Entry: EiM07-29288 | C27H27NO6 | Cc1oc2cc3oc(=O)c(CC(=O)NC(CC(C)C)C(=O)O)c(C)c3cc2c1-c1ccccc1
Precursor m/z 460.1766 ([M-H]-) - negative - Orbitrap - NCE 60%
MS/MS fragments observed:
82.0290 <33> [C4H4NO-]
82.0654 <6> [C5H8N-]
123.0326 <4>
130.0863 <100> [C6H12NO2-]
138.0919 <5> [C8H12NO-]
166.0856 <7>
261.0900 <11> [C18H13O2-]
275.1057 <4> [C19H15O2-]
303.1001 <4> [C20H15O3-]
